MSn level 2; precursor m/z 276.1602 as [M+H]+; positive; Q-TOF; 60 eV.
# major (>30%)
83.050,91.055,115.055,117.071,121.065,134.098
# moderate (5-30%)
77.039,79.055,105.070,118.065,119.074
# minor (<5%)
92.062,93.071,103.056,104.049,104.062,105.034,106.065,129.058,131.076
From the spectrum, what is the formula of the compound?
C16H21NO3
Structure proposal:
COC(=O)C(C)(CNC(=O)C1CC1C)c1ccccc1
Molecule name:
methyl 2-methyl-3-[(2-methylcyclopropyl)formamido]-2-phenylpropanoate
